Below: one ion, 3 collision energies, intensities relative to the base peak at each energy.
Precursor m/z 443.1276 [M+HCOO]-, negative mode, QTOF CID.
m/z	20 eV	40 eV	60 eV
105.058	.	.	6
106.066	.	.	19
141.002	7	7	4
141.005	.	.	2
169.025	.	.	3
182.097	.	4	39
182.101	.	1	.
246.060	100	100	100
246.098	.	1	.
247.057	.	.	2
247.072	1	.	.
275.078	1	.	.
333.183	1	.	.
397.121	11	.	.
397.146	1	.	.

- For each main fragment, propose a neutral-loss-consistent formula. 397.121 C21H21N2O4S-, 246.060 C13H12NO2S-, 106.066 C7H8N-
- Which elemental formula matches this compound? C21H22N2O4S
- Canonical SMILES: Cc1ccc(N(CCC(=O)NCc2ccco2)S(=O)(=O)c2ccccc2)cc1
